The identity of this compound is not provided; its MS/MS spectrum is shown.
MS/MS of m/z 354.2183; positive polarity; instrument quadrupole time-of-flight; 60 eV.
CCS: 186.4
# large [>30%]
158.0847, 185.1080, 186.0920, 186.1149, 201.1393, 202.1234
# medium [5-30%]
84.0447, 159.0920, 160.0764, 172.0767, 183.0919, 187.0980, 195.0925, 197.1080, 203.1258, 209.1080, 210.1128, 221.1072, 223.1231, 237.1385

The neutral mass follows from [M+H]+ as 354.2183 - 1.0073 = 353.2110 Da.
The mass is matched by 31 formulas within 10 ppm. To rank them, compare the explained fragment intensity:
C21H27N3O2 +2.0 ppm, 97%
C17H23N9 +9.6 ppm, 90%
C11H25F2N9O2 +3.1 ppm, 88%
C14H24FN9O +6.3 ppm, 88%
C14H27N9S 0.0 ppm, 79%
Scoring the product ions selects C21H27N3O2 (mass error +2.0 ppm, RDBE 10).
Main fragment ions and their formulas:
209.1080 C14H13N2+, loss of C7H15NO2
201.1393 C13H17N2+, loss of C8H11NO2
197.1080 C13H13N2+, loss of C8H15NO2
185.1080 C12H13N2+, loss of C9H15NO2
159.0920 C10H11N2+, loss of C11H17NO2
158.0847 C10H10N2+, loss of C11H18NO2
84.0447 C4H6NO+, loss of C17H22N2O
Portions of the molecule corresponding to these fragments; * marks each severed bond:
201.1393 *Nc1c(C(C)C)c(C)nc2ccccc12
197.1080 *Nc1c(C(C)C)c(C)nc2ccccc12
159.0920 *Nc1c(*)c(C)nc2ccccc12
158.0847 *Nc1c(*)c(C)nc2ccccc12
The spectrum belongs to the C21H27N3O2 compound Cc1nc2ccccc2c(NC(=O)C2CC(=O)N(C(C)C)C2)c1C(C)C.
